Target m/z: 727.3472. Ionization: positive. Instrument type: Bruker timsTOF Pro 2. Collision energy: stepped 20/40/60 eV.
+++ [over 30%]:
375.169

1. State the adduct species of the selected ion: [2M+Na]+
2. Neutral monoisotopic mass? 352.1787
3. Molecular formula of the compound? C21H24N2O3
4. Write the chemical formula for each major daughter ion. 375.169 C21H24N2NaO3+
